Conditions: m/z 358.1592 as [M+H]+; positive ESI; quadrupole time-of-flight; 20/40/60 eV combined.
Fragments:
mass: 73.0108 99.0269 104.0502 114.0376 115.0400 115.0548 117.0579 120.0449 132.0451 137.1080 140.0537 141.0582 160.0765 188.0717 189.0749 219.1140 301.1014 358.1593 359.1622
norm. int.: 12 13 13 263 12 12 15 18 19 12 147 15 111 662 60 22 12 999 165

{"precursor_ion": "C19H24N3O2S+", "fragments": "188.0717 C11H10NO2+; 160.0765 C10H10NO+; 140.0537 C7H10NS+; 114.0376 C5H8NS+", "formula": "C19H23N3O2S", "rdbe": "10", "groups": "amide, lactam, benzene ring, thiazole", "smiles": "Cc1nc(C)c(C(C)N(C)C(=O)c2ccc(N3CCCC3=O)cc2)s1"}
